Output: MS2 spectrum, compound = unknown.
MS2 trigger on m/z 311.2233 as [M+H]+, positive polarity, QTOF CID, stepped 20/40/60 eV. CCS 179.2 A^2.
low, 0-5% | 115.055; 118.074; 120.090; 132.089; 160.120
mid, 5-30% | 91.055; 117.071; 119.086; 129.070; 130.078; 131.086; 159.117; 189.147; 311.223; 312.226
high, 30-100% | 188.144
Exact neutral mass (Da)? 310.2157. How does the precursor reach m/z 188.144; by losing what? C6H9N3. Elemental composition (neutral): C19H26N4. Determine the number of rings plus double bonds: 9. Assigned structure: C1CCCn2c1nnc2CN1CCC(c2ccc(CC)cc2)C1.
